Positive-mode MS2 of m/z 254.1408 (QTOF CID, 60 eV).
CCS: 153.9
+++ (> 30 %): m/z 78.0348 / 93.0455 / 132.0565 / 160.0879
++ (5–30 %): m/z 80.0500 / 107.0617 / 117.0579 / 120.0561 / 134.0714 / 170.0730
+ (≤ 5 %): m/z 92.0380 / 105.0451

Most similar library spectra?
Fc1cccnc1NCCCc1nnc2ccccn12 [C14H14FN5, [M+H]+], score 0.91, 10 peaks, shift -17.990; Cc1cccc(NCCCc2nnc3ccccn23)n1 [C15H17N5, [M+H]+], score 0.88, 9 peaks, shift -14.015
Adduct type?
[M+H]+
Which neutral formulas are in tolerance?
C11H16FN5O (-1.4 ppm), C14H15N5 (+3.1 ppm), C13H20ClN3 (-4.2 ppm), C10H23NO4S (-5.0 ppm), C8H17F2N5O2 (-6.0 ppm); 11 CHNOPSFCl formulas within 10 ppm
Suggest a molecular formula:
C14H15N5
Annotate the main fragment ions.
160.0879 C9H10N3+; 132.0565 C7H6N3+; 93.0455 C5H5N2+
What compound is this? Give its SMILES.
c1ccc(NCCCc2nnc3ccccn23)nc1
Name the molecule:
N-(3-{[1,2,4]triazolo[4,3-a]pyridin-3-yl}propyl)pyridin-2-amine
